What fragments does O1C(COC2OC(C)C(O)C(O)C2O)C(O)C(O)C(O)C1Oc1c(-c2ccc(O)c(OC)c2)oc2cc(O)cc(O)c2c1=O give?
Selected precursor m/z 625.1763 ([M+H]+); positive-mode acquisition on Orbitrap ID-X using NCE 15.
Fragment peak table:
85.0282/4, 129.0544/5, 147.0651/3, 317.0659/100, 479.1184/6
